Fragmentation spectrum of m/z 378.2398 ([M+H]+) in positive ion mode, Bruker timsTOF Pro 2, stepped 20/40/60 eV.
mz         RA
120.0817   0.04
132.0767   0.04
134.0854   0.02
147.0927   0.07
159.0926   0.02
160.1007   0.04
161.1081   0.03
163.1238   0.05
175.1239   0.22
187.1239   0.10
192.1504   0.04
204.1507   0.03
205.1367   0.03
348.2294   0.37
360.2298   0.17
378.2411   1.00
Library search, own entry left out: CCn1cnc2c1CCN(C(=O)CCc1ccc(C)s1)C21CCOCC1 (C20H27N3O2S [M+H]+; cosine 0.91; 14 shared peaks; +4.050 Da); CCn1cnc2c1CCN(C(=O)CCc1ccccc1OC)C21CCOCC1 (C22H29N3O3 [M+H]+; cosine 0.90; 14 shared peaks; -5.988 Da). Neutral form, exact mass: 377.2315. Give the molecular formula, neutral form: C20H31N3O4. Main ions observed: 360.2298 C20H30N3O3+; 348.2294 C19H30N3O3+; 175.1239 C11H15N2+. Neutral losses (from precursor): H2O (water) to 360.2298, CH2O (formaldehyde) to 348.2294. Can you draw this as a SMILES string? CCn1cnc2c1CCN(C(=O)CCOCC1CCCO1)C21CCOCC1.
